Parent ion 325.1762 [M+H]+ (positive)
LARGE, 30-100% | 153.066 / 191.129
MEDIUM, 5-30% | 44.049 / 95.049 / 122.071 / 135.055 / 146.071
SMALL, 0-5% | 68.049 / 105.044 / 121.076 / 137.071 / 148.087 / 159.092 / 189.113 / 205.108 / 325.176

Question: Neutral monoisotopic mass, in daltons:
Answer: 324.1699
Question: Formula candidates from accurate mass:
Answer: C17H28N2S2 (-1.4 ppm), C17H20N6O (-2.9 ppm), C11H25ClN6O3 (+3.9 ppm), C15H29ClO5 (-4.4 ppm); 19 CHNOPSFCl formulas within 5 ppm
Question: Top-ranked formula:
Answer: C17H20N6O
Question: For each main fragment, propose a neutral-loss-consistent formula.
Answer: 191.129 C10H15N4+, 135.055 C7H7N2O+, 122.071 C6H8N3+
Question: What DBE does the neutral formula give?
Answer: 11
Question: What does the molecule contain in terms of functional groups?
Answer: amide; pyrrolidine; pyrazole; pyrimidine
Question: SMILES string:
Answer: O=C(c1cc(C2CC2)[nH]n1)N1CC2CN(c3ncccn3)CC2C1
Question: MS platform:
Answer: Orbitrap ID-X
Question: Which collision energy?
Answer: NCE 45%
